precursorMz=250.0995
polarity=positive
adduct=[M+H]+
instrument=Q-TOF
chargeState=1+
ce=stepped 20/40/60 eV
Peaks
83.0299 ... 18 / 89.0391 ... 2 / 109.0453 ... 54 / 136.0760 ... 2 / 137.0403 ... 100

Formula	C12H12FN3O2
Smiles	Cc1nc(CNC(=O)c2ccc(F)c(C)c2)no1
